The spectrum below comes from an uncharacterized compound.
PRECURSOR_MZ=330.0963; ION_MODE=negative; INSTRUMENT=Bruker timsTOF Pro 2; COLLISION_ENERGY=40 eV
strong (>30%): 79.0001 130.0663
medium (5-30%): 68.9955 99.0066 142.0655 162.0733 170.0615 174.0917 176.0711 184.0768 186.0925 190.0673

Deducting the [M-H]- adduct from the precursor gives 330.0963 + 1.0073 = 331.1036 Da.
63 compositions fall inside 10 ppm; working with C15H16F3NO4 (+1.3 ppm; RDBE 7).
Top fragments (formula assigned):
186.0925 C12H12NO-, loss of C3H3F3O3
184.0768 C12H10NO-, loss of C3H5F3O3
174.0917 C11H12NO-, loss of C4H3F3O3
170.0615 C11H8NO-, loss of C4H7F3O3
130.0663 C9H8N-, loss of C6H7F3O4
79.0001 C2HF2O-, loss of C13H14FNO3
68.9955 CF3-, loss of C14H15NO4
Solution: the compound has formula C15H16F3NO4 and SMILES CC(OCC(F)(F)F)C(=O)N1Cc2ccccc2CC1C(=O)O.
